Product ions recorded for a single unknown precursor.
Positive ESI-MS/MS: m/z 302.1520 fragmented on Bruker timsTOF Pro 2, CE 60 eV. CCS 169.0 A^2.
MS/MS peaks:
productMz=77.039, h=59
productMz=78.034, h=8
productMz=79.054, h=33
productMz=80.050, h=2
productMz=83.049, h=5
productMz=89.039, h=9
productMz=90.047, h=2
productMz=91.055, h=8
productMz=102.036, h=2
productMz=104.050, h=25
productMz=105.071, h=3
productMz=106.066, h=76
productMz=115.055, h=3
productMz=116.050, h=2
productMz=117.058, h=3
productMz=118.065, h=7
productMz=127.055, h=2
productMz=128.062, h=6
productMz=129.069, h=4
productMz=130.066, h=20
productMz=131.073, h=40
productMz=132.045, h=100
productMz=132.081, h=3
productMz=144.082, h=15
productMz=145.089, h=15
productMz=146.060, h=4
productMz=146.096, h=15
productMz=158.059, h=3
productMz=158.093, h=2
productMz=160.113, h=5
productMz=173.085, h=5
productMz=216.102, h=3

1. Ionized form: [M+H]+
2. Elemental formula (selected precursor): C16H20N3O3+
3. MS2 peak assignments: 145.089 C10H11N+; 132.045 C8H6NO+; 131.073 C9H9N+; 130.066 C9H8N+; 106.066 C7H8N+; 104.050 C7H6N+; 79.054 C6H7+; 77.039 C6H5+
4. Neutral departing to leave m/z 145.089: C6H9N2O3
5. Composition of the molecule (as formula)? C16H19N3O3
6. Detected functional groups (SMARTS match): carboxylic acid, amide, benzene ring, pyrazole
7. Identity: 2,2-dimethyl-3-({3-[(1H-pyrazol-1-yl)methyl]phenyl}carbamoyl)propanoic acid
8. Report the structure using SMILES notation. CC(C)(CC(=O)Nc1cccc(Cn2cccn2)c1)C(=O)O
